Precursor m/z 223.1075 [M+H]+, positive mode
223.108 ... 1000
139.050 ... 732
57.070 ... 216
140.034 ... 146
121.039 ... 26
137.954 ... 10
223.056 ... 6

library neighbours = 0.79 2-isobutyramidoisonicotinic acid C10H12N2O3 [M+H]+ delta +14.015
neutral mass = 222.1004
candidate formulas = C9H16F2N2S (0.0 ppm), C11H14N2O3 (-1.0 ppm), C6H15ClN6O (+2.9 ppm)
formula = C11H14N2O3
diagnostic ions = 57.070 = butyl cation
smiles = CC(C)(C)C(=O)Nc1ccncc1C(=O)O
instrument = Orbitrap ID-X
collision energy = NCE 20%
